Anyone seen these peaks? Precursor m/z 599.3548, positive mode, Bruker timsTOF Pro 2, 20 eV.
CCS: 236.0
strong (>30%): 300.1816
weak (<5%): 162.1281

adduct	[2M+H]+
formula	C16H21N5O
fragments	300.1816 C16H22N5O+; 162.1281 C11H16N+
smiles	Cc1ccc(C)c(CN(C)Cc2nnc3n2CCNC3=O)c1
